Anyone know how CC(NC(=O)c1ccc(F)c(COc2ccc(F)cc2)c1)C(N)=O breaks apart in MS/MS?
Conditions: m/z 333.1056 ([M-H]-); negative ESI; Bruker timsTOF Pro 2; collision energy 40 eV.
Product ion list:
    85.0403 <0.028> <C3H5N2O->
    111.0253 <1.000> <C6H4FO->
    113.0357 <0.210> <C4H5N2O2->
    163.0436 <0.076> <C9H6FNO->
    176.0525 <0.055>
    178.0661 <0.020>
    204.0692 <0.035>
    205.0545 <0.073> <C11H8FNO2->
    222.0814 <0.235> <C11H11FN2O2->
Ion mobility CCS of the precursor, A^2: 182.0
